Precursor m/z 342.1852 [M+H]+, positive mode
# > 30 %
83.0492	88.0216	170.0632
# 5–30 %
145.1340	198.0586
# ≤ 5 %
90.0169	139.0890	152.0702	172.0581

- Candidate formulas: C16H25ClFN5 (-1.0 ppm), C16H27N3O3S (+1.8 ppm), C19H23F4N (+3.7 ppm), C17H20FN7 (+4.4 ppm); 39 CHNOPSFCl formulas within 10 ppm
- State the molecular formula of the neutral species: C16H27N3O3S
- Calculated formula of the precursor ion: C16H28N3O3S+
- How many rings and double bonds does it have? 5
- SMILES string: CCN(CC(=O)NC(C)C)C(=O)C1CSCN1C(=O)C1CCC1
- Which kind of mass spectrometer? Bruker timsTOF Pro 2
- CE: 40 eV
- CCS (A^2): 181.7
